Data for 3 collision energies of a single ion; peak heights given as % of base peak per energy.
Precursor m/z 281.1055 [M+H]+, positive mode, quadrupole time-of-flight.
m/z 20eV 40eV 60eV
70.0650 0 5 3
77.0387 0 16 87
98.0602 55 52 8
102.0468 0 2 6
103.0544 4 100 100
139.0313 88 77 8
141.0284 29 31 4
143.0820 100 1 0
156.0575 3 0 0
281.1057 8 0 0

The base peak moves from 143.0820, C6H11N2O2+, at the lowest energy to 103.0544, C8H7+, at the highest.
Q: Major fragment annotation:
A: 143.0820 C6H11N2O2+; 139.0313 C8H8Cl+; 103.0544 C8H7+; 98.0602 C5H8NO+; 77.0387 C6H5+
Q: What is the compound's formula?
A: C14H17ClN2O2
Q: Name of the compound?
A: (2R)-N-[(1S)-1-(2-chlorophenyl)ethyl]-6-oxopiperidine-2-carboxamide
Q: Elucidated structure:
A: CC(NC(=O)C1CCCC(=O)N1)c1ccccc1Cl
